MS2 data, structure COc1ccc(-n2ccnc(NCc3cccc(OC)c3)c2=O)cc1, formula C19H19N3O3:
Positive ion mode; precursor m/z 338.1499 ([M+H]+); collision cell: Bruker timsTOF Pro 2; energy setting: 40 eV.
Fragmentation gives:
BIG PEAKS (>30%):
121.0653
MID-SIZE PEAKS (5-30%):
77.0386, 91.0546
SMALL PEAKS (<5%):
230.0934
